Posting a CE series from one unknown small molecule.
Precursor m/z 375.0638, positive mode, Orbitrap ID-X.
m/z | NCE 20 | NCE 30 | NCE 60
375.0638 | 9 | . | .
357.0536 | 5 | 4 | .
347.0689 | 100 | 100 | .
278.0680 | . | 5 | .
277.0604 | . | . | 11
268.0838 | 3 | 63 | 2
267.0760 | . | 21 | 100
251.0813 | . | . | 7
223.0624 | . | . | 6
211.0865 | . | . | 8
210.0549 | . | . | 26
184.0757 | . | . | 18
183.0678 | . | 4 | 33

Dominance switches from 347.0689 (C16H15N2O5S+) to 267.0760 (C15H11N2O3+) across the collision energy range.
Question: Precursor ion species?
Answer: [M+H]+
Question: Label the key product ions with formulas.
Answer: 347.0689 C16H15N2O5S+; 277.0604 C16H9N2O3+; 268.0838 C15H12N2O3+; 267.0760 C15H11N2O3+
Question: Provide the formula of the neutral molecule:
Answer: C17H14N2O6S
Question: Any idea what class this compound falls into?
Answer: 1-benzopyrans
Question: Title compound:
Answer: Iguratimod
Question: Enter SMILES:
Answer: CS(=O)(=O)Nc1cc2occ(NC=O)c(=O)c2cc1Oc1ccccc1
